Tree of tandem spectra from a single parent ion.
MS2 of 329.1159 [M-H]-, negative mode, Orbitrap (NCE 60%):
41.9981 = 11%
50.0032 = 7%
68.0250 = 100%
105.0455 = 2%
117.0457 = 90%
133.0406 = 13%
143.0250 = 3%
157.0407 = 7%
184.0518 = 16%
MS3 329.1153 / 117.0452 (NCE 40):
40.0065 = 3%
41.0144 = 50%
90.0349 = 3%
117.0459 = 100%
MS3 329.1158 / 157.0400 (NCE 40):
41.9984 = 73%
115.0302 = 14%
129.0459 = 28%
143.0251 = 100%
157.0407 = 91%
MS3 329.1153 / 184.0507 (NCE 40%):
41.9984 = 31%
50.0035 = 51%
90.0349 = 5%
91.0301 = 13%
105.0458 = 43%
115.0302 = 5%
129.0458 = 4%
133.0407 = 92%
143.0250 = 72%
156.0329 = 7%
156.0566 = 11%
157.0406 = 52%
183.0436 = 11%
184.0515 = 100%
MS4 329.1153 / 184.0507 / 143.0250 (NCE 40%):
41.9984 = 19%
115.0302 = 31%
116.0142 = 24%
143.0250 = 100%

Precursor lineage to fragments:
C18H13N6O-, minus C9H8N4 gives C9H5N2O-
C18H13N6O-, minus C8H7N3 gives C10H6N3O-, minus C2H3N gives C8H3N2O-
Q: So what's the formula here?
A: C18H14N6O
Q: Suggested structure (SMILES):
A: O=C(Nc1ccc(-n2ccnc2)cc1)c1ccc(-n2cnnc2)cc1
